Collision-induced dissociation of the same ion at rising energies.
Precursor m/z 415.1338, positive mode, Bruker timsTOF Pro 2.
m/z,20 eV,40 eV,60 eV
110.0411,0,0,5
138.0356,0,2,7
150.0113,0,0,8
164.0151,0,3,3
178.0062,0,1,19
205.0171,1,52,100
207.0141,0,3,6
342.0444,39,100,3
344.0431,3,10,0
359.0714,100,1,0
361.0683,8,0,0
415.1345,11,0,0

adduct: [M+H]+
fragments: 359.0714 C17H13ClFN4O2+, 342.0444 C17H10ClFN3O2+
formula: C21H20ClFN4O2
smiles: CC(C)(C)n1cc(C(=O)Nc2ccc(F)c(C(N)=O)c2)c(-c2ccccc2Cl)n1
